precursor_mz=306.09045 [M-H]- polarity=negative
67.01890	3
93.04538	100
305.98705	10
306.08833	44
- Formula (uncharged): C16H18ClNO3
- For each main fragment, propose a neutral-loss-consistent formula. 67.01890 C4H3O-
- In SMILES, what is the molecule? COC(CNC(=O)CCc1cccc(Cl)c1)c1ccco1
- Instrument: Orbitrap ID-X
- Energy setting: merged NCE 20/30/60
